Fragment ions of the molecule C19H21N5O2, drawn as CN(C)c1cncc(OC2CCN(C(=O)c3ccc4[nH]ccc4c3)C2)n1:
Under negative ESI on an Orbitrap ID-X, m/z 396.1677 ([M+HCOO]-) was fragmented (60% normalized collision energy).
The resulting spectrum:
44.9977 29
61.9877 13
95.0244 3 C4H3N2O-
115.0421 6 C8H5N-
116.0500 4 C8H6N-
123.0432 5 C5H5N3O-
131.0370 2
138.0665 100 C6H8N3O-
143.0368 3
171.0555 2 C10H7N2O-
211.0867 73 C13H11N2O-
